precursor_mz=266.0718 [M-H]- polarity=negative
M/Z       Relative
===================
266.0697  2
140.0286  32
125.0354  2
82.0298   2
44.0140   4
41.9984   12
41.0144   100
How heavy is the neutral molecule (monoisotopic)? 267.0790
Which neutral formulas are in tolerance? C10H13N5O2S (+0.3 ppm), C11H19Cl2NO2 (-0.8 ppm), C18H9N3 (-2.1 ppm), C8H15FN3O4P (+2.5 ppm); 10 CHNOPSFCl formulas within 5 ppm
From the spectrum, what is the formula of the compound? C10H13N5O2S
Fragment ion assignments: 140.0286 C5H6N3S-, 44.0140 CH2NO-, 41.9984 CNO-, 41.0144 CHN2-
What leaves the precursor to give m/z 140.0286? C5H6N2O2
Peaks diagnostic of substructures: 41.9984 = cyanate
List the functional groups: lactam; urea
What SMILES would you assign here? O=C(Nc1nc(C2CC2)ns1)NC1CCNC1=O
Instrument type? Orbitrap ID-X, MSn scans merged into one pseudo-MS2
Which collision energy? stepped or merged NCE 20/30/40/60
